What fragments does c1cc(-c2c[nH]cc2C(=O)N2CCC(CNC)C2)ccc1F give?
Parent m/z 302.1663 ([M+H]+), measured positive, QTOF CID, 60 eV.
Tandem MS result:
84.0811 [13] (C5H10N+)
115.1233 [3] (C6H15N2+)
133.0452 [100]
140.0501 [6]
158.0408 [2] (C10H5FN+)
159.0485 [5] (C10H6FN+)
160.0561 [34] (C10H7FN+)
188.0512 [15] (C11H7FNO+)
